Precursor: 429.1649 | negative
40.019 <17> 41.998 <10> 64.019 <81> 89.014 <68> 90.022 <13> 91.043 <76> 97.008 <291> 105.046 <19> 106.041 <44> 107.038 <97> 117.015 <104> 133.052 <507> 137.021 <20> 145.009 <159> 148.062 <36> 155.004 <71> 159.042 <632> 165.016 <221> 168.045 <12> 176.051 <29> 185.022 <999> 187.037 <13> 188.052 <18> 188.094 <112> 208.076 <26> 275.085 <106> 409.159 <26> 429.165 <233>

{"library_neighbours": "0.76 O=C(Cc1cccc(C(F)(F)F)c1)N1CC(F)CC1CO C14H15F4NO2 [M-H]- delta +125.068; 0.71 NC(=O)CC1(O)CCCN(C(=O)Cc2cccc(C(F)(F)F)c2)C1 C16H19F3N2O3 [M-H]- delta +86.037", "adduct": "[M-H]-", "formula": "C21H21F3N6O", "fragments": "188.094 C9H10N5-, 165.016 C9H3F2O-, 145.009 C9H2FO-, 133.052 C6H5N4-, 117.015 C8H2F-, 97.008 C8H-, 64.019 C4H2N-", "smiles": "Cc1nnc2ccc(N3CC4CN(C(=O)Cc5cccc(C(F)(F)F)c5)CC4C3)nn12", "instrument": "Orbitrap ID-X, MSn scans merged into one pseudo-MS2", "collision_energy": "stepped or merged NCE 20/40/45/60"}
